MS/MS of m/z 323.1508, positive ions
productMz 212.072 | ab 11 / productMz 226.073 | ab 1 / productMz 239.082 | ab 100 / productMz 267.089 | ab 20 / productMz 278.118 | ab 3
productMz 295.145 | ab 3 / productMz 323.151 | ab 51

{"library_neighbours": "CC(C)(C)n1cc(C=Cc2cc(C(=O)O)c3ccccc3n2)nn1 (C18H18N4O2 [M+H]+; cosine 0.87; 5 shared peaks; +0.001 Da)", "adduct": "[M+H]+", "candidate_formulas": "C18H18N4O2 (+1.7 ppm), C7H21ClF2N8O2 (-2.7 ppm), C14H26O6S (-4.6 ppm), C11H23FN6S2 (+7.9 ppm), C9H21F3N4O5 (-8.9 ppm); 39 CHNOPSFCl formulas within 10 ppm", "formula": "C18H18N4O2", "groups": "carboxylic acid; benzene ring; pyridine", "smiles": "CC(C)(C)n1cc(C=Cc2ccc3cc(C(=O)O)ccc3n2)nn1", "instrument": "Bruker timsTOF Pro 2", "collision_energy": "20 eV", "ccs": "188.0"}
